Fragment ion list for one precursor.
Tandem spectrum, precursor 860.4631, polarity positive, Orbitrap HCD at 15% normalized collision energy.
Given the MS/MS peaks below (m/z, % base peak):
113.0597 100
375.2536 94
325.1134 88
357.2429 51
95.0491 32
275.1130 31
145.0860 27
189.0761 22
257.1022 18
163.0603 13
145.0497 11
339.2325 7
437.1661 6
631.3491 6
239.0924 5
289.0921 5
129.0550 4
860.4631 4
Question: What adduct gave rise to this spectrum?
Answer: [M+NH4]+
Question: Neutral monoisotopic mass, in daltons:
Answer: 842.4300
Question: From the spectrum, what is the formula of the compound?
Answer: C42H66O17
Question: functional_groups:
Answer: lactone; alcohol; methoxy; glycoside; steroid-type tetracycle
Question: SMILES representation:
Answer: COC1CC(OC2CCC3(C)C(CCC4C3CCC3(C)C(C5=CC(=O)OC5)CCC43O)C2)OC(C)C1OC1OC(COC2OC(CO)C(O)C(O)C2O)C(O)C(O)C1O
Question: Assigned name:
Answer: Echujin
